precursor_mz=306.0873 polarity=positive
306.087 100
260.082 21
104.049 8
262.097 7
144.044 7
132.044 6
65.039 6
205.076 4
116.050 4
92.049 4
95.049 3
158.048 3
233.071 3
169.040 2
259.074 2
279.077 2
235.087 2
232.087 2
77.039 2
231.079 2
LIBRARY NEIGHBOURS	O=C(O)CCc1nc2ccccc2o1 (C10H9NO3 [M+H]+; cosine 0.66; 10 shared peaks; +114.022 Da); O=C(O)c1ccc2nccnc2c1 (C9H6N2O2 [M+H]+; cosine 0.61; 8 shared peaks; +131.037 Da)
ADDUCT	[M+H]+
CANDIDATE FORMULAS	C17H11N3O3 (-0.1 ppm), C10H17ClN5O2P (-2.7 ppm), C8H20ClN3O5S (-3.9 ppm); 27 CHNOPSFCl formulas within 5 ppm
FORMULA	C17H11N3O3
NEUTRAL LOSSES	CO2 (carbon dioxide) to 262.097, CH2O2 (formic acid (or H2O + CO)) to 260.082
CLASS	Benzene and substituted derivatives / Benzoic acids and derivatives
GROUPS	carboxylic acid; aniline nitrogen; benzene ring; furan; pyrimidine
SMILES	c1nc(Nc2cccc(C(=O)O)c2)c2oc3ccccc3c2n1
NAME	3-([1]benzofuro[3,2-d]pyrimidin-4-ylamino)benzoic acid
INSTRUMENT	Orbitrap ID-X
COLLISION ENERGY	stepped or merged NCE 20/60
